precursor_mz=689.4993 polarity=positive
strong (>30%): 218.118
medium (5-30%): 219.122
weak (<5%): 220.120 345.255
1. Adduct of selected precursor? [2M+H]+
2. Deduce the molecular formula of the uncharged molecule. C21H32N2O2
3. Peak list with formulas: 218.118 C13H16NO2+
4. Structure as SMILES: C1CC(C(C)O)CN1c1ccc(C(=O)N(CCC(C)C)C2CC2)cc1
5. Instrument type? Bruker timsTOF Pro 2
6. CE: 60 eV
7. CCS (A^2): 279.9
